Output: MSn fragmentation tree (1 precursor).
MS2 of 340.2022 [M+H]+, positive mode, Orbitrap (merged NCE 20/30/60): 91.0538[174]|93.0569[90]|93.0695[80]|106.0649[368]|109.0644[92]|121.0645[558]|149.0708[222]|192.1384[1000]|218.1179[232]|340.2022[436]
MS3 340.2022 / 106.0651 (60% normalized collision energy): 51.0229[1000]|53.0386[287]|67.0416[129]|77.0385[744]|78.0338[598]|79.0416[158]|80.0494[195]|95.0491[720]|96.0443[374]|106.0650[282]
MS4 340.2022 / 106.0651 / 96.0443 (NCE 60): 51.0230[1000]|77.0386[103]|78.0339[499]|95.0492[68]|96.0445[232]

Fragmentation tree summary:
C20H26N3O2+, minus C13H18N2O2 gives C7H8N+
- Which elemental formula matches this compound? C20H25N3O2
- What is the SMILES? COc1ccccc1CC1CCCN1C(=O)NCCc1cccnc1
